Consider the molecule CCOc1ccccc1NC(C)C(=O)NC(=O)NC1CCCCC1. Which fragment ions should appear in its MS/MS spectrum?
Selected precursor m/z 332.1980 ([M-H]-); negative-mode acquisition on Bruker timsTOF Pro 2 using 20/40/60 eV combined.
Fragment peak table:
         m/z    Abundance        label
======================================
    207.1139        100.0  C11H15N2O2-
    179.0825         33.0   C9H11N2O2-
    107.0362         10.1      C6H5NO-
    134.0621          2.5      C8H8NO-
CCS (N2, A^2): 189.8
